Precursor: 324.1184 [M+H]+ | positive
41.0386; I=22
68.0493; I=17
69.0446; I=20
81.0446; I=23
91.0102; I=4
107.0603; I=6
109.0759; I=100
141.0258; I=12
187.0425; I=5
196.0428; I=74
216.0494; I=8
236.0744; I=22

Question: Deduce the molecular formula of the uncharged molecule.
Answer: C13H12F3N7
Question: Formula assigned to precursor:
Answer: C13H13F3N7+
Question: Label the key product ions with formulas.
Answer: 236.0744 C10H8F2N5+; 216.0494 C7H5F3N5+; 196.0428 C7H4F2N5+; 109.0759 C6H9N2+; 81.0446 C4H5N2+; 69.0446 C3H5N2+; 68.0493 C4H6N+; 41.0386 C3H5+
Question: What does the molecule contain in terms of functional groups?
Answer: imidazole, trifluoromethyl
Question: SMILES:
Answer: c1cc(N2CC(Cn3ccnc3)C2)nn2c(C(F)(F)F)nnc12
Question: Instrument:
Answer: Orbitrap ID-X
Question: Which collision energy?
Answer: 60% (normalized)
